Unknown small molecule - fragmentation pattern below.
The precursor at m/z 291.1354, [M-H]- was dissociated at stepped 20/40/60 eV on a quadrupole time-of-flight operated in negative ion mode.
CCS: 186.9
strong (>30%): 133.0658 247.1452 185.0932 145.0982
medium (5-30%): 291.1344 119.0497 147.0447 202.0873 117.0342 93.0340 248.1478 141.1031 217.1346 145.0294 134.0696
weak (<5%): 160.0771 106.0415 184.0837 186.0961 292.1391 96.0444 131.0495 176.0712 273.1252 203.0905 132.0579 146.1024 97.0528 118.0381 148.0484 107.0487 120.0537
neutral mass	292.1423
precursor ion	C15H19N2O4-
fragments	247.1452 C14H19N2O2-; 202.0873 C12H12NO2-; 185.0932 C8H13N2O3-; 147.0447 C9H7O2-; 145.0982 C6H13N2O2-; 133.0658 C9H9O-; 119.0497 C8H7O-; 117.0342 C8H5O-
neutral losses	CO2 (carbon dioxide) to 247.1452
formula	C15H20N2O4
rdbe	7
groups	carboxylic acid, amide, tertiary amine, benzene ring
smiles	CN(C)CCN(CC(=O)O)C(=O)C1Cc2ccccc2O1
name	2-[1-(2,3-dihydro-1-benzofuran-2-yl)-N-[2-(dimethylamino)ethyl]formamido]acetic acid
